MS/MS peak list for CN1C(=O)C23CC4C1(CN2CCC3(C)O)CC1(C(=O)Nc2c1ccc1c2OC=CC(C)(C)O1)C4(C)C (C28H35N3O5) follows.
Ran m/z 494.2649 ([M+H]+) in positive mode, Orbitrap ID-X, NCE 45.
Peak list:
strong (>30%): 176.1437 [C12H18N+] 419.2330 [C26H31N2O3+]
medium (5-30%): 148.1121 [C10H14N+] 161.1201 174.1281 [C12H16N+] 188.1436 [C13H18N+] 417.2176 [C26H29N2O3+] 476.2540 [C28H34N3O4+]
